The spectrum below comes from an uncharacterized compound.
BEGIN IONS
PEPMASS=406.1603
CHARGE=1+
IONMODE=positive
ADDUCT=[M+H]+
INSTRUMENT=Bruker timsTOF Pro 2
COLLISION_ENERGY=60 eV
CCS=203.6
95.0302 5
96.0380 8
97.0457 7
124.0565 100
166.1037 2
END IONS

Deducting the [M+H]+ adduct from the precursor gives 406.1603 - 1.0073 = 405.1530 Da.
Got 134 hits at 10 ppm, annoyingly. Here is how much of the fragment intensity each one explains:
C28H20FNO +0.3 ppm, 100%
C20H22ClF2N5 -0.4 ppm, 100%
C20H24FN3O3S +1.9 ppm, 100%
Equally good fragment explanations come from C20H24FN3O3S and C28H20FNO. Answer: C20H24FN3O3S, with +1.9 ppm error and RDBE 10.
Interpreting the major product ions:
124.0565 C7H7FN+, loss of C13H18N2O3S
97.0457 C6H6F+, loss of C14H19N3O3S
95.0302 C6H4F+, loss of C14H21N3O3S
Bond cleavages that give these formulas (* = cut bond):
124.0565 *CN(*)c1ccc(F)cc1
97.0457 *c1ccc(F)cc1
95.0302 *c1ccc(F)cc1
Compound: 1-{2-[(4-fluorophenyl)(propan-2-yl)amino]acetyl}-2-methyl-2,3-dihydro-1H-indole-5-sulfonamide. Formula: C20H24FN3O3S. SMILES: CC(C)N(CC(=O)N1c2ccc(S(N)(=O)=O)cc2CC1C)c1ccc(F)cc1.
